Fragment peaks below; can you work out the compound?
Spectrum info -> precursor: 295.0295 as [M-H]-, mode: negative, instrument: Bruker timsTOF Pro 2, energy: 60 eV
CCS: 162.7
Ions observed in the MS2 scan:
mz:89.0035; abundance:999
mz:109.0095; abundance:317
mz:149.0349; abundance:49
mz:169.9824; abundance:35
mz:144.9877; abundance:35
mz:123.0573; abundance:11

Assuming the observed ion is [M-H]-, M is 295.0295 + 1.0073 = 296.0368 Da.
Elemental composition C13H10ClFN2O3 (+1.3 ppm, RDBE 9), picked from 71 formulas within 10 ppm.
Product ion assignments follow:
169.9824 C7H2ClFNO-, loss of C6H7NO2
149.0349 C7H5N2O2-, loss of C6H4ClFO
144.9877 C6H3ClFO-, loss of C7H6N2O2
109.0095 C6H2FO-, loss of C7H7ClN2O2
89.0035 C6HO-, loss of C7H8ClFN2O2
Hence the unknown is Cc1cc(NC(=O)c2cc(F)cc(Cl)c2O)c[nH]c1=O, corresponding to C13H10ClFN2O3.
